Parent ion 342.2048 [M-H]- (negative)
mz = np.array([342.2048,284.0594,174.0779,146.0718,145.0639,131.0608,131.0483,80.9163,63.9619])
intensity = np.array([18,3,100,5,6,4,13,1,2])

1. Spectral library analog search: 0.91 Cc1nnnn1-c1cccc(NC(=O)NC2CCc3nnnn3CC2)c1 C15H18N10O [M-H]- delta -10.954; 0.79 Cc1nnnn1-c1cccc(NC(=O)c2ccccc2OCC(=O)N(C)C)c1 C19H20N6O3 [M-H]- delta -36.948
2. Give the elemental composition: C17H25N7O
3. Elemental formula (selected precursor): C17H24N7O-
4. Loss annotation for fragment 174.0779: C9H16N2O
5. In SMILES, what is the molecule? Cc1nnnn1-c1cccc(NC(=O)NCCN2CCC(C)CC2)c1
6. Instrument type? Orbitrap ID-X
7. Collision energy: merged NCE 20/30/60
